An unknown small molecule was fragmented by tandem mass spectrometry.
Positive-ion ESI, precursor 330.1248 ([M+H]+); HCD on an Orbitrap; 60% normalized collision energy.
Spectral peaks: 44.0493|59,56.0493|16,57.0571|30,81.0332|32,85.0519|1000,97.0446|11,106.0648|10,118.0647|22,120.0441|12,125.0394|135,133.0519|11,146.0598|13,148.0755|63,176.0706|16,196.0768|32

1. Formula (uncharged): C17H16FN3O3
2. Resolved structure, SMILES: O=C(COc1ccccc1F)NCCn1cc(-c2ccoc2)cn1
